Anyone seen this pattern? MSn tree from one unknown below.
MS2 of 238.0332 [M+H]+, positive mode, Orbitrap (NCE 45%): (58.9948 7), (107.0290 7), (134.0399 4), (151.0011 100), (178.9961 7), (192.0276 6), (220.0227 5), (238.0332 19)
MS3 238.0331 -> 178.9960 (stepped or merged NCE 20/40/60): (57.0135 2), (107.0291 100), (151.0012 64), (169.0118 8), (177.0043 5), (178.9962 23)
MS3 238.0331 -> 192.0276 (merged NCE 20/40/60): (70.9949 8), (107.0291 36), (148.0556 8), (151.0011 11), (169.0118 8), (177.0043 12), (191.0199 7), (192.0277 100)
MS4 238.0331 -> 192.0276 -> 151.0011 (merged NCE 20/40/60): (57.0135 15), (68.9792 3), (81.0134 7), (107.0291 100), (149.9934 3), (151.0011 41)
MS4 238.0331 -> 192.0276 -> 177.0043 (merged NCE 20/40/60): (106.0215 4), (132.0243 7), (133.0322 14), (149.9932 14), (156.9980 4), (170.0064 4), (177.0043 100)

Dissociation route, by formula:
C11H9FNO2S+ -(C2H5NO)-> C9H4FOS+
C11H9FNO2S+ -(CH2O2)-> C10H7FNS+ -(C2H3N)-> C8H4FS+
C11H9FNO2S+ -(CH2O2)-> C10H7FNS+ -(CH3)-> C9H4FNS+
1. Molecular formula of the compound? C11H8FNO2S
2. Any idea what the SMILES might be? Fc1ccc(-c2sc(C)nc2C(=O)O)cc1
